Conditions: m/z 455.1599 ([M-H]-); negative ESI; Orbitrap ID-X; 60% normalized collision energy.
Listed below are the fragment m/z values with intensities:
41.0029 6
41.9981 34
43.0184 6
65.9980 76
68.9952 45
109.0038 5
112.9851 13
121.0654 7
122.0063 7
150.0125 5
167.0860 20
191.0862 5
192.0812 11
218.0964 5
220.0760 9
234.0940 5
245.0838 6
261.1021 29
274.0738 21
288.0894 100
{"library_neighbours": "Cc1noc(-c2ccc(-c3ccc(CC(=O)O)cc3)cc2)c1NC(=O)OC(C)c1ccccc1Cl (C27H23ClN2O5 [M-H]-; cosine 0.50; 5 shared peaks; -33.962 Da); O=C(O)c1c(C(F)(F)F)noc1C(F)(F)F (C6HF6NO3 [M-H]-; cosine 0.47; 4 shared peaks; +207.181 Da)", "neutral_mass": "456.1685", "candidate_formulas": "C18H29ClF3N4O2P (+0.7 ppm), C18H31F2N2O5PS (+2.7 ppm), C22H28Cl2F2N4 (+2.8 ppm), C27H24N2O5 (-2.9 ppm); 131 CHNOPSFCl formulas within 5 ppm", "formula": "C27H24N2O5", "diagnostic_ions": "41.9981 = cyanate", "class": "Benzene and substituted derivatives / Biphenyls and derivatives", "smiles": "Cc1noc(-c2ccc(-c3ccc(CC(=O)O)cc3)cc2)c1NC(=O)OC(C)c1ccccc1"}
